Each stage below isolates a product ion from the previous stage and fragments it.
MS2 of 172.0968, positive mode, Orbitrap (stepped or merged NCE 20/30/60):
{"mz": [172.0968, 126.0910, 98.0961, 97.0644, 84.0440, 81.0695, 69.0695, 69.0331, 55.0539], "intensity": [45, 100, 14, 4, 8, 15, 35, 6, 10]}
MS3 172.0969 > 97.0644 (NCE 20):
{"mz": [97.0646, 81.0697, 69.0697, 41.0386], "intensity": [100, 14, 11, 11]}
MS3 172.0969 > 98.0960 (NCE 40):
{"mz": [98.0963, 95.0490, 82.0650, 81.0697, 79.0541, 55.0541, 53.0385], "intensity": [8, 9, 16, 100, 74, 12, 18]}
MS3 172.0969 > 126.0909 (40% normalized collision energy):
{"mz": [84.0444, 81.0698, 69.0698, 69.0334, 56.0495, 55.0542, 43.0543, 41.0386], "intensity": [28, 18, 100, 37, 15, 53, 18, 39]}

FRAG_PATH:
C8H14NO3+ -(C2H5NO2)-> C6H9O+
C8H14NO3+ -(C2H2O3)-> C6H12N+
C8H14NO3+ -(CH2O2)-> C7H12NO+
Adduct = [M+H]+
Formula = C8H13NO3
Smiles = O=C(O)C1(C(C)C)CNC(=O)C1
